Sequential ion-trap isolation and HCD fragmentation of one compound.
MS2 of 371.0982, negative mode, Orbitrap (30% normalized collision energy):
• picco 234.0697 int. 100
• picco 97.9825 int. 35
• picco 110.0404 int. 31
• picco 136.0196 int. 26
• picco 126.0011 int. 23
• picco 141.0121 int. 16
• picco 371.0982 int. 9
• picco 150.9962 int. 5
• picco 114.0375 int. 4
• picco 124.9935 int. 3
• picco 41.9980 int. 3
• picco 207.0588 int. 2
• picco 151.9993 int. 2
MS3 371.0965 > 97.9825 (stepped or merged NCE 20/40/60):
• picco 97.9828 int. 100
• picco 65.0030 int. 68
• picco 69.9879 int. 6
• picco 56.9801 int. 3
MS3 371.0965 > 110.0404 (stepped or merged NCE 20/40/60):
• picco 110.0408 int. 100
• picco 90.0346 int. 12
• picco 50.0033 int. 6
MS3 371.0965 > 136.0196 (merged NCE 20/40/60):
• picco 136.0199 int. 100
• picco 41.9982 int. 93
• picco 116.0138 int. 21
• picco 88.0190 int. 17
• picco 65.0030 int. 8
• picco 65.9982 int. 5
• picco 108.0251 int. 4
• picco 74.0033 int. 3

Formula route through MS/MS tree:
C18H16FN4O2S- -(C12H11N3O2S)-> C6H5FN-
Ionization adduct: [M-H]-
MolecularFormula: C18H17FN4O2S
Enter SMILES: o1cccc1-c1nnc(C2CCN(C(=O)Nc3ccc(F)cc3)CC2)s1
